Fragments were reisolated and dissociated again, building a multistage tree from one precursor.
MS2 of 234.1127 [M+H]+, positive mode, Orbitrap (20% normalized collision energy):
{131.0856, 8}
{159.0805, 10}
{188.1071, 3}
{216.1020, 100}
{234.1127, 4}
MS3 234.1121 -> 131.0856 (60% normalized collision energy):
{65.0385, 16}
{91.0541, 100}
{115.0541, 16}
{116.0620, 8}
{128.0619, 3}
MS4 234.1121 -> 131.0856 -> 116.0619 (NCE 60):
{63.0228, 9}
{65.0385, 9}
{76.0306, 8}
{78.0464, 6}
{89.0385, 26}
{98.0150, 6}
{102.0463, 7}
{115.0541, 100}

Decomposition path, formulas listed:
C13H16NO3+ -(C3H5NO3)-> C10H11+ -(CH3)-> C9H8+
Formula	C13H15NO3
Smiles	CN1CCC(Cc2ccccc2)(C(=O)O)C1=O
